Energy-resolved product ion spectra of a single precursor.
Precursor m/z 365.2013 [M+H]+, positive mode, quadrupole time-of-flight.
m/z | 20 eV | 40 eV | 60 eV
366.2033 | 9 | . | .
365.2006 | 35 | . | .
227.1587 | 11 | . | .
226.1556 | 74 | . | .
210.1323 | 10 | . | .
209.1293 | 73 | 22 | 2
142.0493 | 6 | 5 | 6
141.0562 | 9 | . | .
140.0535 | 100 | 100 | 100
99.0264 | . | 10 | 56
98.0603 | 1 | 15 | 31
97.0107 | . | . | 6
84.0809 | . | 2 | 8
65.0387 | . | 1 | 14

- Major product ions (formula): 226.1556 C11H20N3O2+, 209.1293 C11H17N2O2+, 140.0535 C7H10NS+, 98.0603 C5H8NO+, 65.0387 C5H5+
- What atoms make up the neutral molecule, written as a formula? C18H28N4O2S
- Predicted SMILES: Cc1nc(C)c(C(C)NC(=O)C2CCCN(C(=O)N3CCCC3)C2)s1
- Name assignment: N-[1-(2,4-dimethyl-1,3-thiazol-5-yl)ethyl]-1-(pyrrolidine-1-carbonyl)piperidine-3-carboxamide
